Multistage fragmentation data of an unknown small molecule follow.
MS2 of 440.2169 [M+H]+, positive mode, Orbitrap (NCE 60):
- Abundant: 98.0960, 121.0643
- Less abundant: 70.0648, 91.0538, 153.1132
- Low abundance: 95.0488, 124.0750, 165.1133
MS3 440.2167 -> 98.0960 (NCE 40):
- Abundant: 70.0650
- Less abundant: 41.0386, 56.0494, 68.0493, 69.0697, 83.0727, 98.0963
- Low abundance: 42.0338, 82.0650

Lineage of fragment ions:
C24H30N3O5+ -(C18H18N2O5)-> C6H12N+
Question: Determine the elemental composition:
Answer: C24H29N3O5
Question: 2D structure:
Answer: C(=O)(NCc1cccc(OC)c1)C1(C)CCCN(C(=O)Nc2ccc3c(c2)OCCO3)C1
Question: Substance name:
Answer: N1-(2,3-DIHYDRO-1,4-BENZODIOXIN-6-YL)-N3-[(3-METHOXYPHENYL)METHYL]-3-METHYLPIPERIDINE-1,3-DICARBOXAMIDE
